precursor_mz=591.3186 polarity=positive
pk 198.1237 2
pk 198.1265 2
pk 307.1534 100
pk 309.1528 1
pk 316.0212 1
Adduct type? [2M+Na]+. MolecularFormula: C16H20N4O. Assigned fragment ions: 307.1534 C16H20N4NaO+. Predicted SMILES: O=C(Nc1cn[nH]c1)N1CCCCC1Cc1ccccc1. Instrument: Bruker timsTOF Pro 2. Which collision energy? 40 eV. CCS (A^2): 236.3.
